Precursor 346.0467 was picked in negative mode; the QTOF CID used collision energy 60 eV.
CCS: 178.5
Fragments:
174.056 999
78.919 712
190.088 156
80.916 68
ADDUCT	[M-H]-
FORMULA	C17H18BrNO2
SMILES	CC(C)(C)c1ccc(O)c(NC(=O)c2ccccc2Br)c1
